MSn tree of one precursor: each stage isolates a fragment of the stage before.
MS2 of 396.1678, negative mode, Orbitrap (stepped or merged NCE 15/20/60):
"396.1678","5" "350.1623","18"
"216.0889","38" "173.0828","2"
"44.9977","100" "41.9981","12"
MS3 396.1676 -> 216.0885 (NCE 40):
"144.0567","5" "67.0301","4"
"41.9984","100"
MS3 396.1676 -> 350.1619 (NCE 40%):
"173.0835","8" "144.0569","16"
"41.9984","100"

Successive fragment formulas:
C20H22N5O4- -(C10H12O3)-> C10H10N5O-
C20H22N5O4- -(CH2O2)-> C19H20N5O2-
1. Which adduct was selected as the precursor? [M+HCOO]-
2. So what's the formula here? C19H21N5O2
3. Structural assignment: COc1cccc(CCNC(=O)NCc2ccc(-n3ccnc3)nc2)c1
